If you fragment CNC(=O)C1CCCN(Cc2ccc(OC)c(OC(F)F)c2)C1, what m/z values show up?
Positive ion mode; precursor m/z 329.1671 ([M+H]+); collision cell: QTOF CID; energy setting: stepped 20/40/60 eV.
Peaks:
[94.0421,0.03]
[122.0372,0.06]
[125.0405,0.06]
[137.0606,0.30]
[187.0574,1.00]
[329.1688,0.32]
CCS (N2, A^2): 175.5
